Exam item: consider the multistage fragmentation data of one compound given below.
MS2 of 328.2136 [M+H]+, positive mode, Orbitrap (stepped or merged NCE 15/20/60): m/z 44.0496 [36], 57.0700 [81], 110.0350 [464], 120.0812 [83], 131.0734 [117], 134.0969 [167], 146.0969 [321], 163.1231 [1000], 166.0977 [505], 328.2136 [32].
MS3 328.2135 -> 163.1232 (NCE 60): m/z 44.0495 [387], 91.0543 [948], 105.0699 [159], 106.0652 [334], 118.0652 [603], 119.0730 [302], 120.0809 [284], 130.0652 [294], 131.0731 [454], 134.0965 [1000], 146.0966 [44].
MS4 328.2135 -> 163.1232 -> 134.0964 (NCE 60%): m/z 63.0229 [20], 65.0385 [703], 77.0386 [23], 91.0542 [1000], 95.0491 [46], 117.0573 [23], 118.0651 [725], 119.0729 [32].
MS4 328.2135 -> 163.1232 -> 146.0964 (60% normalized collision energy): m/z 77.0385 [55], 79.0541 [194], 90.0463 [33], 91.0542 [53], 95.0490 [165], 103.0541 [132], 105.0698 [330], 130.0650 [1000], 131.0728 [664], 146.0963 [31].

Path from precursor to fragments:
C18H26N5O+ -(C8H11N3O)-> C10H15N2+ -(CH3N)-> C9H12N+
C18H26N5O+ -(C8H11N3O)-> C10H15N2+ -(H3N)-> C10H12N+
Chemical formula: C18H25N5O
Write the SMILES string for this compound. CN1CCN(C(=O)Nc2cnn(C(C)(C)C)c2)Cc2ccccc21
Q: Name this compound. N-(1-tert-butyl-1H-pyrazol-4-yl)-1-methyl-2,3,4,5-tetrahydro-1H-1,4-benzodiazepine-4-carboxamide
